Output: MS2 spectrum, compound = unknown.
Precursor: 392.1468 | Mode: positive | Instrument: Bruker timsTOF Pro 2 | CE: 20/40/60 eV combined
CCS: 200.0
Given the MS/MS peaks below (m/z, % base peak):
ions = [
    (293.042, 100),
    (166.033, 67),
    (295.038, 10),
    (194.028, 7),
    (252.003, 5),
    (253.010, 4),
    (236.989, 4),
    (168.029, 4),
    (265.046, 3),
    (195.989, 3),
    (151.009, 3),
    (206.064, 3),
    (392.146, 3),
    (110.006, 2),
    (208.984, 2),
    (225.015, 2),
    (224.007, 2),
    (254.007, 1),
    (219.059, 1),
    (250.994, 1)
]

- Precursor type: [M+H]+
- Formula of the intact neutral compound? C19H25N3O2S2
- Best-matching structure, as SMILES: C=CCn1c(SCC(=O)NC2CCCCC2)nc2sc(CC)cc2c1=O
